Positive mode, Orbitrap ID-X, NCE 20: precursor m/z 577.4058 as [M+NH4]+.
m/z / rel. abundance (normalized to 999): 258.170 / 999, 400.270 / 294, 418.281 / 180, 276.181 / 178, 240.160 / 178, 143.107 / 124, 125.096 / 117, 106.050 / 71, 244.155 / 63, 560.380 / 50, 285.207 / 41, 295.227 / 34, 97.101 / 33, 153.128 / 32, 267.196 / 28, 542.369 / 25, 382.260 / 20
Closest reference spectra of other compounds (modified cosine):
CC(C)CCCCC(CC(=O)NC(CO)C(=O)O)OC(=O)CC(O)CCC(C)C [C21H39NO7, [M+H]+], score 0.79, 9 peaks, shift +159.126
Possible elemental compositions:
C29H53NO9 (-0.1 ppm), C32H56Cl2FNO (-0.6 ppm), C29H57Cl2F2NO2 (-2.6 ppm), C27H50FN5O6 (-4.5 ppm); 59 CHNOPSFCl formulas within 5 ppm
Formula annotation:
C29H53NO9
What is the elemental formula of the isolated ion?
C29H57N2O9+
Ontology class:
Organic acids and derivatives > Carboxylic acids and derivatives > Amino acids, peptides, and analogues
Give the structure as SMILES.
CC(C)CCCCC(CC(=O)NC(CO)C(=O)O)OC(=O)CC(CCC(C)C)OC(=O)CC(O)CCC(C)C
